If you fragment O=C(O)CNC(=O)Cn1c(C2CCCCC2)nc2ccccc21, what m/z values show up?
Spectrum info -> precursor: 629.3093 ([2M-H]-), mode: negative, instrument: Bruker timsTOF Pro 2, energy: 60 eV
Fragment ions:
mz,intensity
74.026,162
131.061,30
197.109,53
198.117,539
199.124,418
211.124,77
213.140,999
239.120,418
270.162,169
314.152,401
